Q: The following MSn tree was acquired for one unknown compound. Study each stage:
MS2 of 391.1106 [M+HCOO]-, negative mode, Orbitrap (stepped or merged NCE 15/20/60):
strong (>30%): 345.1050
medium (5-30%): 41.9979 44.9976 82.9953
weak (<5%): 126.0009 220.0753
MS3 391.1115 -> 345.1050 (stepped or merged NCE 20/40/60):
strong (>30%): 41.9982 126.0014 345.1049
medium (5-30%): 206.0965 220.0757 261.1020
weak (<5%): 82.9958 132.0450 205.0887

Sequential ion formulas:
C22H19N2O3S- -(CH2O2)-> C21H17N2OS-
Elemental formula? C21H18N2OS
Annotated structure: c1cccc2c(C(CNC(=O)c3cccs3)c3ccccc3)c[nH]c12
Known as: N-[2-(1H-indol-3-yl)-2-phenylethyl]thiophene-2-carboxamide
